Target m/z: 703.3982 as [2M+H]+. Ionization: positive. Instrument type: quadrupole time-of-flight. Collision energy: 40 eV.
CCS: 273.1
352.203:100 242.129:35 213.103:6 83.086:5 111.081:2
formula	C21H25N3O2
precursor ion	C42H51N6O4+
fragments	352.203 C21H26N3O2+, 242.129 C14H16N3O+, 213.103 C13H13N2O+, 83.086 C6H11+
smiles	O=C(C1CCCCC1)N1CC(c2nc(-c3ccc4c(c3)CCC4)no2)C1
